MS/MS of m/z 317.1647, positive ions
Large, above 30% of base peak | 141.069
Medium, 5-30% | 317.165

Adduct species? [M+H]+. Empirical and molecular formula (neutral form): C21H20N2O. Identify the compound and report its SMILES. OCCCc1nc2ccccc2n1Cc1cccc2ccccc12. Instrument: Orbitrap ID-X. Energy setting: 30% (normalized).
